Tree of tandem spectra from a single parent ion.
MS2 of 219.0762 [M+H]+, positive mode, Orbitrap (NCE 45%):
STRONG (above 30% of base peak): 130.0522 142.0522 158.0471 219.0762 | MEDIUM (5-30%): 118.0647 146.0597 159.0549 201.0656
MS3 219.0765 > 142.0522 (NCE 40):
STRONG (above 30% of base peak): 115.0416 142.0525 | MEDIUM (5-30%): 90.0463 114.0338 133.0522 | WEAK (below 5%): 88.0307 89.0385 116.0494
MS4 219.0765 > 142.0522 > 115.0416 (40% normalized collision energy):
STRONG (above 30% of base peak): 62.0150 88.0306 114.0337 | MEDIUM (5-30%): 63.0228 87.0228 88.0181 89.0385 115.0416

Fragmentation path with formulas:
C11H11N2O3+ -(C2H5O3)-> C9H6N2+ -(CHN)-> C8H5N+
- Empirical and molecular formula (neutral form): C11H10N2O3
- SMILES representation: COc1ccc(-n2ccc(C(=O)O)n2)cc1
- Record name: 1-(4-methoxyphenyl)-1H-pyrazole-3-carboxylic acid
